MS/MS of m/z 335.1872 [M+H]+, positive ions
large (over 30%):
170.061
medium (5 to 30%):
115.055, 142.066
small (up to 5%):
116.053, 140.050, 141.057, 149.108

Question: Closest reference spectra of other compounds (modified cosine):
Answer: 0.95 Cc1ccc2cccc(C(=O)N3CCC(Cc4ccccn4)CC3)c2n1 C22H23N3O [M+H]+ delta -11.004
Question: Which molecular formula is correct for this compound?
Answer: C20H22N4O
Question: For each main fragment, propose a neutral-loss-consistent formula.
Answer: 170.061 C11H8NO+, 142.066 C10H8N+, 141.057 C10H7N+, 115.055 C9H7+
Question: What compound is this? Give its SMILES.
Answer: C(=O)(c1ccc(C2(C#N)CC2)cc1)N1CCCC(c2ccnn2C)C1
Question: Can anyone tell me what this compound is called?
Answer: 1-{4-[3-(1-methyl-1H-pyrazol-5-yl)piperidine-1-carbonyl]phenyl}cyclopropane-1-carbonitrile
Question: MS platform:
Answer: Bruker timsTOF Pro 2
Question: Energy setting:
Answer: 40 eV
Question: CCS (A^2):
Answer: 174.8
